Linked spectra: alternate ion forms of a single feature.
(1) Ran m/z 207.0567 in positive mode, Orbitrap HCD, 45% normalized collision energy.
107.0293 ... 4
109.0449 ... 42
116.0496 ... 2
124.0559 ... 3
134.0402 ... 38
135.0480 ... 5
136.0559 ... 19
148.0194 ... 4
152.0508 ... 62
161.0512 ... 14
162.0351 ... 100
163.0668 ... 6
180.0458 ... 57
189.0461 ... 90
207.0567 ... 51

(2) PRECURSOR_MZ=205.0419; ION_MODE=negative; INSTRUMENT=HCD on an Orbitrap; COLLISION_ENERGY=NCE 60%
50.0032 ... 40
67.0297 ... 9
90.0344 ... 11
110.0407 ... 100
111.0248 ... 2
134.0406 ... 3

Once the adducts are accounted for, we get 206.0494 from 207.0567 as [M+H]+, 206.0492 from 205.0419 as [M-H]-.
Q: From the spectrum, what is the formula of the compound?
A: C10H7FN2O2
Q: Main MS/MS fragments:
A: from the [M+H]+ precursor, 189.0461 C10H6FN2O+, 163.0668 C9H8FN2+, 161.0512 C9H6FN2+, 109.0449 C7H6F+, 107.0293 C7H4F+
Q: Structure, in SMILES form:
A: O=C(O)c1cc(F)ccc1-n1ccnc1
